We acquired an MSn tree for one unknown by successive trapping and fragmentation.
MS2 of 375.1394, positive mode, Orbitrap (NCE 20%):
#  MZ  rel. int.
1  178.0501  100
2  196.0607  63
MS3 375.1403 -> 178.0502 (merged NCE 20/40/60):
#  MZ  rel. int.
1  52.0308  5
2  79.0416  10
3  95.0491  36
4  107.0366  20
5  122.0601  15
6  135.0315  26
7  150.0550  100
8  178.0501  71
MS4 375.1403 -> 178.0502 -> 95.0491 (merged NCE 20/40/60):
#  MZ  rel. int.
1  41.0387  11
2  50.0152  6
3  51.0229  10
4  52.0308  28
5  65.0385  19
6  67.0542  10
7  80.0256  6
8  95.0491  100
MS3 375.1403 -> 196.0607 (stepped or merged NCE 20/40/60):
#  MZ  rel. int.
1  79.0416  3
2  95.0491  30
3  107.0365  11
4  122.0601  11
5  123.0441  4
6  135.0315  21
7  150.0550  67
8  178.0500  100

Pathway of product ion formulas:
C15H23N2O9+ -(C6H15NO6)-> C9H8NO3+ -(C3HNO2)-> C6H7O+
C15H23N2O9+ -(C6H13NO5)-> C9H10NO4+
Q: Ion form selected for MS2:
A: [M+NH4]+
Q: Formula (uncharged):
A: C15H19NO9
Q: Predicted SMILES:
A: COc1ccc2c(c1)OC(OC1OC(CO)C(O)C(O)C1O)C(=O)N2
Q: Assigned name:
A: (2S,3R,4S,5S,6R)-2-[[(2R)-3-hydroxy-7-methoxy-2H-1,4-benzoxazin-2-yl]oxy]-6-(hydroxymethyl)oxane-3,4,5-triol
Q: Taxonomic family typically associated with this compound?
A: Poaceae
